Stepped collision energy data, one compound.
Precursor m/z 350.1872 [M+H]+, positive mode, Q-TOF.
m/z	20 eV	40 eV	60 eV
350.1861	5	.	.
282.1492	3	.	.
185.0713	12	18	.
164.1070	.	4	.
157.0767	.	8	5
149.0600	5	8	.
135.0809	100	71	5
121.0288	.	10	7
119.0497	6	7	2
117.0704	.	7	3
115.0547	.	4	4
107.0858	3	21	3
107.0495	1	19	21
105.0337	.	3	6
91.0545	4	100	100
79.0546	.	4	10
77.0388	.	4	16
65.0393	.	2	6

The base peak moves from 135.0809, C9H11O+, at the lowest energy to 91.0545, C7H7+, at the highest.
Formula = C21H23N3O2
Smiles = c1(Cn2cccn2)ccc(C(=O)N(C)Cc2ccccc2OCC)cc1
Name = N-[(2-ethoxyphenyl)methyl]-N-methyl-4-[(1H-pyrazol-1-yl)methyl]benzamide
